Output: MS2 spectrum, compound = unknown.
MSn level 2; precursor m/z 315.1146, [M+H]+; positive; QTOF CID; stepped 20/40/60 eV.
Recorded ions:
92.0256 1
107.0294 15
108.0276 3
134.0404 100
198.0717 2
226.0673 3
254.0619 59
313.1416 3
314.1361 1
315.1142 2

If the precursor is [M+H]+, then M = 315.1146 - 1.0073 = 314.1073 Da.
Of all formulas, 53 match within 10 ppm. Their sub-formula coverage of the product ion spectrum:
C10H15FN8OS -0.1 ppm, 98%
C17H15FN2O3 +2.1 ppm, 96%
C10H12F2N8O2 +7.0 ppm, 98%
Explained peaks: C17H15FN2O3 ties C10H12F2N8O2. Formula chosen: C17H15FN2O3 (+2.1 ppm, RDBE 11).
Sub-formulas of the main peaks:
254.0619 C15H9FNO2+, loss of C2H7NO
226.0673 C14H9FNO+, loss of C3H7NO2
134.0404 C8H5FN+, loss of C9H11NO3
107.0294 C7H4F+, loss of C10H12N2O3
We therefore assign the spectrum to N#Cc1cc(F)ccc1COc1ccc(C(=O)NCCO)cc1, a compound of formula C17H15FN2O3.
